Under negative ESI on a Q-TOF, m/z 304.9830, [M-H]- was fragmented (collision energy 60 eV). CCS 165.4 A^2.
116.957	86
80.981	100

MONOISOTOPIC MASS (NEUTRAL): 305.9900
Predicted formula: C10H11ClN2O3S2
Annotated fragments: 116.957 C4H2ClS-; 80.981 C4HS-
What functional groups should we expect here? sulfonamide; thiophene; aryl chloride
Molecular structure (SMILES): CC(C)c1cc(NS(=O)(=O)c2ccc(Cl)s2)no1
